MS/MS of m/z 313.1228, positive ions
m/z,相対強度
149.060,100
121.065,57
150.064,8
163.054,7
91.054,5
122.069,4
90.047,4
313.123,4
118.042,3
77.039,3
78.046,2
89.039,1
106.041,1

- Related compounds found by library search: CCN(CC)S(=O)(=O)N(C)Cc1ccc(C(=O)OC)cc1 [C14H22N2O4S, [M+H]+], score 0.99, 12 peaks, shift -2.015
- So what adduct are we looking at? [M+H]+
- So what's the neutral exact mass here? 312.1144
- Molecular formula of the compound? C14H20N2O4S
- MS2 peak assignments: 149.060 C9H9O2+, 121.065 C8H9O+, 118.042 C8H6O+, 91.054 C7H7+, 90.047 C7H6+, 77.039 C6H5+
- From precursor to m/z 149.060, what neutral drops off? C5H12N2O2S
- Substructure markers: 91.054 = benzyl/tropylium, 77.039 = phenyl
- Compound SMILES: COC(=O)c1ccc(CN(C)S(=O)(=O)N2CCCC2)cc1
- Instrument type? Bruker timsTOF Pro 2
- Collision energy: stepped 20/40/60 eV
- CCS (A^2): 164.3
